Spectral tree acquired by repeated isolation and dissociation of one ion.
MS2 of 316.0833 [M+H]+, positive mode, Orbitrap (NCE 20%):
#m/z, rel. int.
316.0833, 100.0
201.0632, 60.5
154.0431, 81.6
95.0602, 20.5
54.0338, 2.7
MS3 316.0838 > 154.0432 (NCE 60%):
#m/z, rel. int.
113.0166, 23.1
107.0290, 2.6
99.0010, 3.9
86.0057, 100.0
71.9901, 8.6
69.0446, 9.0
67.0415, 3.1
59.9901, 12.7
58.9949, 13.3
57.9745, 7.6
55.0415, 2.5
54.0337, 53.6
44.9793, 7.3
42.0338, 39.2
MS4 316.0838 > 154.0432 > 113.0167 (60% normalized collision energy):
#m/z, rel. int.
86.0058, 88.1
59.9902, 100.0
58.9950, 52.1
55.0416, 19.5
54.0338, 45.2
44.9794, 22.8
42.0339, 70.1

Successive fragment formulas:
C12H13F3N5S+ -(C6H5F3N2)-> C6H8N3S+ -(C2H3N)-> C4H5N2S+
1. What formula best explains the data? C12H12F3N5S
2. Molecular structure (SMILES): c1cc(C(F)(F)F)cnc1NC1CN(c2nnc(C)s2)C1
3. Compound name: N-[1-(5-Methyl-1,3,4-thiadiazol-2-yl)azetidin-3-yl]-5-(trifluoromethyl)pyridin-2-amine
